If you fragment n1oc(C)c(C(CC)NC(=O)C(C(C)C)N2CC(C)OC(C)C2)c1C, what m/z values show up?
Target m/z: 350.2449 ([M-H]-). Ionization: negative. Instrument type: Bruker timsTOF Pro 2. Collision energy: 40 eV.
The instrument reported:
{"msms": [[213.1618, 100, "C11H21N2O2-"], [169.1356, 47, "C9H17N2O-"], [195.1528, 11, "C11H19N2O-"], [100.0779, 6, "C5H10NO-"], [113.0604, 5], [167.1193, 3, "C9H15N2O-"], [66.0344, 3, "C4H4N-"]]}
CCS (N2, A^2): 187.7
